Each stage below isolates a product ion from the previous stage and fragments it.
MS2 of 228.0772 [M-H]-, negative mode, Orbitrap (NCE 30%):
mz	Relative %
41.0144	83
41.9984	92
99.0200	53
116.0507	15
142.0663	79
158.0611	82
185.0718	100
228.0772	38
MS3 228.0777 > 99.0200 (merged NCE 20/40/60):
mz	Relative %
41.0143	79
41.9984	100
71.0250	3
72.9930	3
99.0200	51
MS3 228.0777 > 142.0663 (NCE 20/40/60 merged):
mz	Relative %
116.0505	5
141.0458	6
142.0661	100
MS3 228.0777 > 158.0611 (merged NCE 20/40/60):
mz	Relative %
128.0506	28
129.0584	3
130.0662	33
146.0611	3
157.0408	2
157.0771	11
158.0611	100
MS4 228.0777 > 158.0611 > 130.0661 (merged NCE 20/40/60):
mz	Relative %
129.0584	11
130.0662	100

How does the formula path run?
C12H10N3O2- -(C9H7N)-> C3H3N2O2-
C12H10N3O2- -(C2H2N2O2)-> C10H8N-
C12H10N3O2- -(C2H2N2O)-> C10H8NO- -(CO)-> C9H8N-
1. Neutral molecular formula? C12H11N3O2
2. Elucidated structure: [nH]1cc(CC2OC(N)=NC2=O)c2ccccc12
3. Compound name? (5R)-2-imino-5-(1H-indol-3-ylmethyl)-5H-1,3-oxazol-4-ol
